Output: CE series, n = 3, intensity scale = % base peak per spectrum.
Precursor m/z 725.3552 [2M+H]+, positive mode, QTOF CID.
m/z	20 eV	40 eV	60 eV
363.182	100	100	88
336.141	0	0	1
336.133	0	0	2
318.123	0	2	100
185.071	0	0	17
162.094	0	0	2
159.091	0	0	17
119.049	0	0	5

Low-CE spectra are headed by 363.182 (C21H23N4O2+); high-CE spectra are headed by 318.123 (C19H16N3O2+).
{"fragments": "363.182 C21H23N4O2+, 318.123 C19H16N3O2+, 185.071 C11H9N2O+, 159.091 C10H11N2+", "formula": "C21H22N4O2", "name": "N-{[3-(ethylcarbamoyl)phenyl]methyl}-2-methyl-1-phenyl-1H-imidazole-5-carboxamide", "smiles": "c1c(CNC(=O)c2cnc(C)n2-c2ccccc2)cccc1C(=O)NCC"}
